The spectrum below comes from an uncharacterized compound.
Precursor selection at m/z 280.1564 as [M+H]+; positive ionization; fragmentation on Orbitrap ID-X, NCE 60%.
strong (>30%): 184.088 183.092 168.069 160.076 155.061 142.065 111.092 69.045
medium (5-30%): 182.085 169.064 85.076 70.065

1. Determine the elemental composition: C16H17N5
2. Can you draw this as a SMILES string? Cn1c(-c2cccc3cccnc23)nnc1N1CCCC1
